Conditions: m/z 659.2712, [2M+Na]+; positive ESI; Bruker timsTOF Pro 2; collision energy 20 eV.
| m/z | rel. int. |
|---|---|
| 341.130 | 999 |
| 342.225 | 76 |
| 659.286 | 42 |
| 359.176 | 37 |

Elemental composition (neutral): C17H22N2O2S.
